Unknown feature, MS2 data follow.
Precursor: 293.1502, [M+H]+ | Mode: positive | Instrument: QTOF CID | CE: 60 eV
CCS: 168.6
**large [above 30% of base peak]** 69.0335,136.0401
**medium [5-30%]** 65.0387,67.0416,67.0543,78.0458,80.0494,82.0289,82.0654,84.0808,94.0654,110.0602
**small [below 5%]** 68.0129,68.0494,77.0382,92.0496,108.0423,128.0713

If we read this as [M+H]+, the neutral should be 293.1502 - 1.0073 = 292.1429 Da.
Against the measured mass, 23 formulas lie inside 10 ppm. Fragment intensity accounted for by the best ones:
C8H20N8O2S -0.2 ppm, 66%
C15H20N2O4 +2.1 ppm, 100%
C13H25FN2S2 -4.8 ppm, 70%
C13H17FN6O -6.4 ppm, 100%
Fragment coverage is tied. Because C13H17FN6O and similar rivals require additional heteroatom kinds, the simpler C15H20N2O4 is chosen (+2.1 ppm; RDBE 7).
Diagnostic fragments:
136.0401 C7H6NO2+, loss of C8H15NO2
110.0602 C6H8NO+, loss of C9H13NO3
84.0808 C5H10N+, loss of C10H11NO4; tetrahydropyridinium (piperidine type)
82.0654 C5H8N+, loss of C10H13NO4
82.0289 C4H4NO+, loss of C11H17NO3
80.0494 C5H6N+, loss of C10H15NO4
69.0335 C4H5O+, loss of C11H16N2O3
67.0543 C5H7+, loss of C10H14N2O4
67.0416 C4H5N+, loss of C11H16NO4
Structure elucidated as CCOC(=O)C1CCCN(C(=O)c2cc(C3CC3)on2)C1; its formula is C15H20N2O4.
